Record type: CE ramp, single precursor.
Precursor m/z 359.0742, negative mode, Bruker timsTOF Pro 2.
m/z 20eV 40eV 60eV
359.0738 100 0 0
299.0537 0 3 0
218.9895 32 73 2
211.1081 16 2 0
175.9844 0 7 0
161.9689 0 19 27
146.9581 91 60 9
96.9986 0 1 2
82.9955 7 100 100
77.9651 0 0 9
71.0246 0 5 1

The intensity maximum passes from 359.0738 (C14H19N2O5S2-) at low energy to 82.9955 (C4H3S-) at high energy.
{"adduct": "[M-H]-", "fragments": "218.9895 C6H7N2O3S2-; 211.1081 C10H15N2O3-; 161.9689 C4H4NO2S2-; 146.9581 C4H3O2S2-; 82.9955 C4H3S-", "formula": "C14H20N2O5S2", "smiles": "c1csc(S(=O)(=O)NCC(=O)NC2(CC(=O)O)CCCCC2)c1", "name": "2-{1-[2-(thiophene-2-sulfonamido)acetamido]cyclohexyl}acetic acid"}
